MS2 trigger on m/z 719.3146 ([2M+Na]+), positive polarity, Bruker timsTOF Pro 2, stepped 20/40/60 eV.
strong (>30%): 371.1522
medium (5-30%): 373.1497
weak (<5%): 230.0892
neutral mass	348.1620
formula	C17H24N4O2S
precursor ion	C34H48N8NaO4S2+
